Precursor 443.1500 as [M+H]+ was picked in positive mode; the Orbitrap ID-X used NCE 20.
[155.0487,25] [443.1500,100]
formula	C28H18N4O2
smiles	c1(C(=O)c2ccc3ccccc3c2)nn(-c2ccccc2)c2nc(=O)cc(-c3ccccc3)n12
